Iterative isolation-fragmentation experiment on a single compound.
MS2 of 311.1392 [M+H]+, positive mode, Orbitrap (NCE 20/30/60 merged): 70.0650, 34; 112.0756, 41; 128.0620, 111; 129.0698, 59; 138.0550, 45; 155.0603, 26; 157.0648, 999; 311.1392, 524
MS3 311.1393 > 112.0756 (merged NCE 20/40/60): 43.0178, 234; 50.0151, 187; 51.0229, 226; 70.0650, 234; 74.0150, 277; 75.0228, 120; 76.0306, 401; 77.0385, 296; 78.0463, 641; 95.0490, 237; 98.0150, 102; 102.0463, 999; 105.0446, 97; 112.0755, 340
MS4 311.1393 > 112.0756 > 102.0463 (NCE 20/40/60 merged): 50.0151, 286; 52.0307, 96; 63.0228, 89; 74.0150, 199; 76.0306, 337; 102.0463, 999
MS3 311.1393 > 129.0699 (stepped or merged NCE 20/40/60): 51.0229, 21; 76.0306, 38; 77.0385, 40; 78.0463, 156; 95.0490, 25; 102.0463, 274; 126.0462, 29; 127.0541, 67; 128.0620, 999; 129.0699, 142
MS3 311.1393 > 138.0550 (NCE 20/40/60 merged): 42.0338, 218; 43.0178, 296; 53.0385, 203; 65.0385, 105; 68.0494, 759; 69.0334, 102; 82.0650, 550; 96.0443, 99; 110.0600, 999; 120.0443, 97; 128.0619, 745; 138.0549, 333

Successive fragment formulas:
C18H19N2O3+ -(C12H9NO2)-> C6H10NO+
C18H19N2O3+ -(C8H10N2O3)-> C10H9+
C18H19N2O3+ -(C11H11NO)-> C7H8NO2+
Elemental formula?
C18H18N2O3
Assigned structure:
c1(C)noc(C)c1CC(=O)NCc1ccc(-c2ccoc2)cc1
